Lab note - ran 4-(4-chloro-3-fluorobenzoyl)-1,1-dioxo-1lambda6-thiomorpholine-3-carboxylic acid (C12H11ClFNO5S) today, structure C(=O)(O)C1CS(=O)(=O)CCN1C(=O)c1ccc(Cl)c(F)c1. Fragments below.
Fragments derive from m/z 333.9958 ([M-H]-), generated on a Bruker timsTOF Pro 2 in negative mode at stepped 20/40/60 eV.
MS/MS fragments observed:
strong (>30%): 128.9918 [C6H3ClF-] 198.0134 [C9H6ClFNO-]
medium (5-30%): 108.9856
weak (<5%): 171.0026 [C8H5ClFO-] 182.9899 290.0068 [C11H10ClFNO3S-]
